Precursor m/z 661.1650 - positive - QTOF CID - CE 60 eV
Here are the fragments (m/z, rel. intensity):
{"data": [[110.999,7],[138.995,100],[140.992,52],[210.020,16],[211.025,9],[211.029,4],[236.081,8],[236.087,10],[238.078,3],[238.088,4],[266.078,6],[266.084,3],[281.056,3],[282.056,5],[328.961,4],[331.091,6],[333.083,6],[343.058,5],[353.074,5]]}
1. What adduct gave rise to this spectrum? [2M+H]+
2. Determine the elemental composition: C14H19ClN2O3S
3. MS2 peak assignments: 138.995 C7H4ClO+; 110.999 C6H4Cl+
4. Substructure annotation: amide, sulfonamide, benzene ring, piperidine, aryl chloride
5. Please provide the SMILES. CS(=O)(=O)NCC1CCCCN1C(=O)c1ccccc1Cl
